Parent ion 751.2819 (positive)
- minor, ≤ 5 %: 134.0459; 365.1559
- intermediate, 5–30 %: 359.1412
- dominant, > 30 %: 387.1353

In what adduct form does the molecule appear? [2M+Na]+. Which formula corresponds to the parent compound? C18H24N2O4S. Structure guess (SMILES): Cc1noc(NS(=O)(=O)c2ccc(OCC3CCCCC3)cc2)c1C. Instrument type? Bruker timsTOF Pro 2. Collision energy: 20/40/60 eV combined. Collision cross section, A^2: 289.8.
